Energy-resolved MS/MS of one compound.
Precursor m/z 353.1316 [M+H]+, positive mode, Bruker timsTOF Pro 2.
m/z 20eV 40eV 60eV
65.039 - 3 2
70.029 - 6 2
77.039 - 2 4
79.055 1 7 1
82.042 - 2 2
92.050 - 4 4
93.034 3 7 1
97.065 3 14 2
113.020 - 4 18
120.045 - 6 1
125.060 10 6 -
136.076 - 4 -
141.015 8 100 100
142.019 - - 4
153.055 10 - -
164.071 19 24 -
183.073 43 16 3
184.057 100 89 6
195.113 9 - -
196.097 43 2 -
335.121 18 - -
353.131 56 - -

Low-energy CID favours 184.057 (C9H8F2NO+), whereas high-energy CID favours 141.015 (C7H3F2O+).
fragments: 335.121 C17H17F2N2O3+; 184.057 C9H8F2NO+; 183.073 C9H9F2N2+; 164.071 C9H10NO2+; 141.015 C7H3F2O+; 113.020 C6H3F2+; 97.065 C6H9O+
formula: C17H18F2N2O4
smiles: COC(=O)C12CC(C(=O)NCCNC(=O)c3c(F)cccc3F)(C1)C2
